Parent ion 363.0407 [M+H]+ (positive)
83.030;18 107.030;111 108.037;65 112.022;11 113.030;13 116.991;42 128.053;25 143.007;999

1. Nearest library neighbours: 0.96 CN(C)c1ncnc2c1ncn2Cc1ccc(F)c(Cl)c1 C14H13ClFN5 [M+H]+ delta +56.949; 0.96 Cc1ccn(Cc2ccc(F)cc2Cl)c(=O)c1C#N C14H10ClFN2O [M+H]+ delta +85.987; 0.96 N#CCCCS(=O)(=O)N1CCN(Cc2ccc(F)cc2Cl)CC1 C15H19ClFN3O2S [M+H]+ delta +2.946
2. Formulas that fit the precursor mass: C10H17F2N2O4PS2 (-0.3 ppm), C9H17Cl2F4N2O2P (-1.8 ppm), C14H16ClFN2O2S2 (+2.3 ppm), C12H8Cl2N10 (+6.6 ppm), C20H5F3N2O2 (+8.6 ppm); 165 CHNOPSFCl formulas within 10 ppm
3. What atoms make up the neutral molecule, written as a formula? C14H16ClFN2O2S2
4. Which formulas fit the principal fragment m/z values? 108.037 C7H5F+; 107.030 C7H4F+
5. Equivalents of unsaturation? 7
6. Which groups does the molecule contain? sulfonamide; benzene ring; thiazole; aryl fluoride; aryl chloride
7. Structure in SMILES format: CCc1cnc(CCNS(=O)(=O)Cc2cc(Cl)ccc2F)s1
8. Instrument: Bruker timsTOF Pro 2
9. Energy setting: 60 eV
10. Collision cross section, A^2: 179.0
